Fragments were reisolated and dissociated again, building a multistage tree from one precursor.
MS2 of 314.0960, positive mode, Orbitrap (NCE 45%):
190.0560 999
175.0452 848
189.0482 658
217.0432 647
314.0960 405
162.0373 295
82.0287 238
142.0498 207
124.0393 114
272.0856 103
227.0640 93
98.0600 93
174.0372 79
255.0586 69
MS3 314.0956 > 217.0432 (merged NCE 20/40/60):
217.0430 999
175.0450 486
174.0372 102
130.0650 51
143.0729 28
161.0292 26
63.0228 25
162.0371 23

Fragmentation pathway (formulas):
C16H16N3O2S+ -(C5H7NO)-> C11H9N2OS+
{"adduct": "[M+H]+", "formula": "C16H15N3O2S", "smiles": "Cc1noc(C)c1C(=O)NCc1ccnc(-c2cccs2)c1"}
